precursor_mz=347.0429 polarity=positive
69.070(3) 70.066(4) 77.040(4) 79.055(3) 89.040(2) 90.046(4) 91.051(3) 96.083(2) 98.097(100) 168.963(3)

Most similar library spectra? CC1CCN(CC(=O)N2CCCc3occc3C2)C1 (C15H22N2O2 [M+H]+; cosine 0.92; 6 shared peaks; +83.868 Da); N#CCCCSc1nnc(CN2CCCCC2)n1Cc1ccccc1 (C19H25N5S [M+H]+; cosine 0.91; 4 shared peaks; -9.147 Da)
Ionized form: [M+H]+
Proposed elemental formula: C13H19BrN2O2S
Formula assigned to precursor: C13H20BrN2O2S+
Unsaturation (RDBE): 5
Translate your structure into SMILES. Cc1cc(Br)cc(S(=O)(=O)NC2CCNC(C)C2)c1
Name: 3-bromo-5-methyl-N-(2-methylpiperidin-4-yl)benzene-1-sulfonamide
Which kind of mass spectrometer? Bruker timsTOF Pro 2
Which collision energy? 60 eV
Collision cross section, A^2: 174.3
